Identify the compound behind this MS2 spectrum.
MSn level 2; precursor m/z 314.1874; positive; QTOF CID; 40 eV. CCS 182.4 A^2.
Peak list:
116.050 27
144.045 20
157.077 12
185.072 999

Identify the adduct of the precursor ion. [M+H]+
Composition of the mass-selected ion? C18H24N3O2+
What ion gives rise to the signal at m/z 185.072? C11H9N2O+
What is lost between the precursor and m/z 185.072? C7H15NO
Best-fit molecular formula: C18H23N3O2
What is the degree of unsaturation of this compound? 9
Identify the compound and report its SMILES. Cc1nn(-c2ccccc2)cc1C(=O)NCC1CCC(C)(C)O1
